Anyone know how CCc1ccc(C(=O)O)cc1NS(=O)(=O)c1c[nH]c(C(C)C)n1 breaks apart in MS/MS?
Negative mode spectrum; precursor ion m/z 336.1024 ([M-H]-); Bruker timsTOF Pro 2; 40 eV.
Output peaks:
65.0156:0.07, 94.0547:0.04, 108.0697:1.00, 109.0417:0.15
109.0774:0.59, 118.0666:0.23, 124.0644:0.79, 162.0549:0.05
172.0306:0.16
Collision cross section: 171.7
